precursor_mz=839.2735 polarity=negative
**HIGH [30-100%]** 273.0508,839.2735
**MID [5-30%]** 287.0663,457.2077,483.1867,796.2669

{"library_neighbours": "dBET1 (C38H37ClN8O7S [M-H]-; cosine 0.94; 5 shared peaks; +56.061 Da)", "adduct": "[M-H]-", "neutral_mass": "840.2820", "formula": "C42H45ClN8O7S", "fragments": "796.2669 C41H43ClN7O6S-", "groups": "amide; imide; benzene ring; thiophene; aryl chloride; long alkyl chain", "name": "dBET6", "smiles": "Cc1sc2c(c1C)C(c1ccc(Cl)cc1)=NC(CC(=O)NCCCCCCCCNC(=O)COc1cccc3c1C(=O)N(C1CCC(=O)NC1=O)C3=O)c1nnc(C)n1-2", "instrument": "Orbitrap ID-X", "collision_energy": "NCE 20%"}
